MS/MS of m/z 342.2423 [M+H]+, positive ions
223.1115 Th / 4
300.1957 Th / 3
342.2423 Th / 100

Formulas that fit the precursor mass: C22H31NO2 (-1.3 ppm), C13H33FN5O2P (-1.7 ppm), C14H33ClFN5O (-2.2 ppm), C15H28FN7O (+3.2 ppm), C19H32FNO3 (-4.7 ppm); 10 CHNOPSFCl formulas within 5 ppm. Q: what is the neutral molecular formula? C22H31NO2. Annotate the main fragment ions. 223.1115 C16H15O+. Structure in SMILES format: CC(C)N(CCC(c1ccccc1)c1cc(CO)ccc1O)C(C)C. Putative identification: Desfesoterodine. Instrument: Orbitrap ID-X. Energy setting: 20% (normalized).
